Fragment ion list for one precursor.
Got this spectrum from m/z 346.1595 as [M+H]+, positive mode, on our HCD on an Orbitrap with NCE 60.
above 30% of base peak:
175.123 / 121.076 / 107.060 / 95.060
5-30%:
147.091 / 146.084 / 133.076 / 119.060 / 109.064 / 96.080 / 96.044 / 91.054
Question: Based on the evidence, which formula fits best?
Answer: C18H23N3O2S
Question: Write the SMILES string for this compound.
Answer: Cc1cccc(S(=O)(=O)NCC2CCN(c3ccccn3)CC2)c1
